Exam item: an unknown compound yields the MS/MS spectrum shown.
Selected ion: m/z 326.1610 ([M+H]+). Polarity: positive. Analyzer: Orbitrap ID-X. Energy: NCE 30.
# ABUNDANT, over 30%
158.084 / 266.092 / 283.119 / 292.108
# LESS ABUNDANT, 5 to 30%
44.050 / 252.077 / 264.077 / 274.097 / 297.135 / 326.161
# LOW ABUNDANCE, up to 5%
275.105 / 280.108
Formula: C17H19N5O2
Name: Pixantrone
Smiles: NCCNc1ccc(NCCN)c2c1C(=O)c1ccncc1C2=O
